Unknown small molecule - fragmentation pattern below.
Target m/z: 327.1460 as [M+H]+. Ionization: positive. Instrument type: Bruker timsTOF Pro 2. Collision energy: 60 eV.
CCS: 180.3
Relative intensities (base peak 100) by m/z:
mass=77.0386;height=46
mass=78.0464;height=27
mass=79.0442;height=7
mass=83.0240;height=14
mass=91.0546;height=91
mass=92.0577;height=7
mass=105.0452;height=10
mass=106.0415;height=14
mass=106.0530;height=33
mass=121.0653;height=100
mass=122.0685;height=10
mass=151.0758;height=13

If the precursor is [M+H]+, then M = 327.1460 - 1.0073 = 326.1387 Da.
Entry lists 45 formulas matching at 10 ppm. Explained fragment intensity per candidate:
C14H19FN4O4 -0.9 ppm, 93%
C15H23N2O4P -2.5 ppm, 93%
C17H18N4O3 +2.6 ppm, 93%
C16H23ClN2O3 -3.1 ppm, 93%
C11H19N8O2P +5.7 ppm, 93%
Fragment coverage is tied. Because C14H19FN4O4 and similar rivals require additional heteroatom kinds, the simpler C17H18N4O3 is chosen (+2.6 ppm; RDBE 11).
Explaining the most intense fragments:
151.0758 C9H11O2+, loss of C8H8N4O
121.0653 C8H9O+, loss of C9H10N4O2; methoxybenzyl
106.0530 C6H6N2+, loss of C11H13N2O3
91.0546 C7H7+, loss of C10H12N4O3; benzyl/tropylium
83.0240 C3H3N2O+, loss of C14H16N2O2
78.0464 C6H6+, loss of C11H13N4O3
77.0386 C6H5+, loss of C11H14N4O3; phenyl
Suggested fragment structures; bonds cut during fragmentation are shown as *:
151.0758 *Cc1ccc(OC)cc1OC
106.0530 *CNc1cc(*)ccn1
83.0240 *c1nc(C)no1
Verdict: COc1ccc(CNc2cc(-c3nc(C)no3)ccn2)c(OC)c1 (formula C17H18N4O3).
